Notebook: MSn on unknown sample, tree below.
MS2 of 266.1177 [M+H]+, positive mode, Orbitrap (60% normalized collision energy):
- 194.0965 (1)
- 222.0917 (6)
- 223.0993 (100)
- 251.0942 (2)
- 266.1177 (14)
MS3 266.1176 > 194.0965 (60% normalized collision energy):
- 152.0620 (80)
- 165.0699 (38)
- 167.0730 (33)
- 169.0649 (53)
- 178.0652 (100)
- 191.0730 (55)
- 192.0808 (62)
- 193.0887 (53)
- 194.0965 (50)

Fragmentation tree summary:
C17H16NO2+ -(C3H4O2)-> C14H12N+
FORMULA: C17H15NO2
CLASS: Phenylquinolines
SMILES: COc1ccc2c(-c3ccc(O)c(C)c3)ccnc2c1
